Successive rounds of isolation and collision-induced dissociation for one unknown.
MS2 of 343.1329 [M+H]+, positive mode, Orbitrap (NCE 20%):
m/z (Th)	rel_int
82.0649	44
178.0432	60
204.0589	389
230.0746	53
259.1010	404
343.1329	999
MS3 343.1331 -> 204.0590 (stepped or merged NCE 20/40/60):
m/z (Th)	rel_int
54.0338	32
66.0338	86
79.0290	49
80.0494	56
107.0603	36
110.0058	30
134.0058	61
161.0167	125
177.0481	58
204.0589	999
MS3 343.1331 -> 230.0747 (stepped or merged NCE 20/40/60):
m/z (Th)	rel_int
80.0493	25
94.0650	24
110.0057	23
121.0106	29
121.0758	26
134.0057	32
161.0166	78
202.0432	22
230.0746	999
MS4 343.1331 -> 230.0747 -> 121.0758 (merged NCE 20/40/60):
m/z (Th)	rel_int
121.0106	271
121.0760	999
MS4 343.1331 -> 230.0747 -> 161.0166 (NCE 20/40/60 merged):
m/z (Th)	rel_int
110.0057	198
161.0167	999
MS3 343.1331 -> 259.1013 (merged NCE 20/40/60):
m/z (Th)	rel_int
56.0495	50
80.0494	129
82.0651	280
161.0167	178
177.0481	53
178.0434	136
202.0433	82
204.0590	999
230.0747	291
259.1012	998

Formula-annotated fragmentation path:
C16H19N6OS+ -(C6H9N3O)-> C10H10N3S+
C16H19N6OS+ -(C4H7N3O)-> C12H12N3S+ -(C4H7N)-> C8H5N2S+
C16H19N6OS+ -(C3H4N2O)-> C13H15N4S+
Formula: C16H18N6OS
Smiles: c1(C)nc(CN2CCN(c3ccc(-c4cccs4)nn3)CC2)no1
